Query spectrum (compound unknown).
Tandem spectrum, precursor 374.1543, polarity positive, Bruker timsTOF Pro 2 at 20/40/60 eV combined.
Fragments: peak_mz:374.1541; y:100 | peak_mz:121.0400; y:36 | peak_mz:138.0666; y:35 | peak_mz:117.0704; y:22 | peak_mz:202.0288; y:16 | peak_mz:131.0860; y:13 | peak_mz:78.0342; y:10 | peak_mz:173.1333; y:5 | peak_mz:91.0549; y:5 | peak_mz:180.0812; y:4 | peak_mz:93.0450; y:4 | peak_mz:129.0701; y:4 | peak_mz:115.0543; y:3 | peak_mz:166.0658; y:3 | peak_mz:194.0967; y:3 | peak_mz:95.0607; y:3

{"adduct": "[M+H]+", "formula": "C19H23N3O3S", "smiles": "CC1(C)CCc2ccccc2C(NC(=O)c2ccnc(S(N)(=O)=O)c2)C1"}
